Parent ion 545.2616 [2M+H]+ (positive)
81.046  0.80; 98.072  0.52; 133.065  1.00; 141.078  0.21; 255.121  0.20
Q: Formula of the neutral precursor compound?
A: C14H16N4O2
Q: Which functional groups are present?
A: alcohol; urea; benzene ring; pyrazole
Q: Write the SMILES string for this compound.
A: O=C(NCc1cc[nH]n1)NC1c2ccccc2CC1O
Q: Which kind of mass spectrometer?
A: Bruker timsTOF Pro 2
Q: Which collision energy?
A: 60 eV
Q: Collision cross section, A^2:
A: 220.3
